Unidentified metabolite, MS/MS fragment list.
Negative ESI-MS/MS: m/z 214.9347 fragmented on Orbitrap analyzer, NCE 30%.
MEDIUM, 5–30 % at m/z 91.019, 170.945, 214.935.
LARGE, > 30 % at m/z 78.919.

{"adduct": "[M-H]-", "fragments": "170.945 C6H4BrO-, 91.019 C6H3O-, 78.919 Br-", "neutral_losses": "CO2 (carbon dioxide) to 170.945", "formula": "C7H5BrO3", "groups": "carboxylic acid; phenol; benzene ring; aryl bromide", "name": "4-Bromo-3-hydroxybenzoic acid", "smiles": "O=C(O)c1ccc(Br)c(O)c1"}
